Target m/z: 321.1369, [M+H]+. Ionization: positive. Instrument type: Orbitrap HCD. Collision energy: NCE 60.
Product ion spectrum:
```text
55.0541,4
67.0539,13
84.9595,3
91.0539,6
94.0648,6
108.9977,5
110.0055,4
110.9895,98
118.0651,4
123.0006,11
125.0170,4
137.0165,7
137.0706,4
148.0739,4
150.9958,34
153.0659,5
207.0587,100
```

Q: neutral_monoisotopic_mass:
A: 320.1307
Q: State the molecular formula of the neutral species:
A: C15H20N4O2S
Q: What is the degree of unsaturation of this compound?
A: 8
Q: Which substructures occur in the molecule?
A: urea; piperidine; thiophene
Q: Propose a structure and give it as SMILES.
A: CC(C)NC(=O)N1CCCC(c2nnc(-c3cccs3)o2)C1
